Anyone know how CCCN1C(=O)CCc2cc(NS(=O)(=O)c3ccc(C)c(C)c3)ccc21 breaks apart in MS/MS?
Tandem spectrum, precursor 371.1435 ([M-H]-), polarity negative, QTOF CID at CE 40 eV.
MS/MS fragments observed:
169.0331  100 / 328.0891  69 / 371.1443  56 / 300.0951  23 / 264.1272  11 / 202.1112  4 / 203.1202  4 / 299.0861  3 / 105.0714  3 / 327.0801  2
